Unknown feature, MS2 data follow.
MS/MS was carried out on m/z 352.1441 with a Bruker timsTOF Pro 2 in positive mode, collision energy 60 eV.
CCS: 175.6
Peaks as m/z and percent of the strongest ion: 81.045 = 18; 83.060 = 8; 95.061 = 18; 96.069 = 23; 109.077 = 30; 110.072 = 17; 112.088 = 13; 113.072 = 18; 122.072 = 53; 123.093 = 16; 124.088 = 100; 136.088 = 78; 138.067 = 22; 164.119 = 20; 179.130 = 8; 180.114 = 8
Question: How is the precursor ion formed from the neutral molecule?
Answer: [M+H]+
Question: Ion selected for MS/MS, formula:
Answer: C15H22N5O3S+
Question: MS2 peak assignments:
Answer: 136.088 C7H10N3+; 124.088 C6H10N3+; 122.072 C6H8N3+
Question: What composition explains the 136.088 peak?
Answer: C7H10N3+
Question: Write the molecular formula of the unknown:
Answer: C15H21N5O3S
Question: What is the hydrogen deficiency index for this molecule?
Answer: 8
Question: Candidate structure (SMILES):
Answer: C1CCN(c2cc(C)nn2C)C(=O)C1NS(=O)(=O)CC1(C#N)CC1
